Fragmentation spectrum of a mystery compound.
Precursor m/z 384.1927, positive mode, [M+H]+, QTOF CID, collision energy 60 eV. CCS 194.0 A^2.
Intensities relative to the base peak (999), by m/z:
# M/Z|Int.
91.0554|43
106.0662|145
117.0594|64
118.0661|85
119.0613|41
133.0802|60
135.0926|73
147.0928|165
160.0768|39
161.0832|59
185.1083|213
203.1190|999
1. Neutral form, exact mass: 383.1845
2. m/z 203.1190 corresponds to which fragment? C12H15N2O+
3. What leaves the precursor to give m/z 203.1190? C9H11NO3
4. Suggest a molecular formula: C21H25N3O4
5. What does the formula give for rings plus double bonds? 11
6. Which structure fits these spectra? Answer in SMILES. COc1ccc(OC)c(NC(=O)C(C)Nc2cccc(N3CCCC3=O)c2)c1
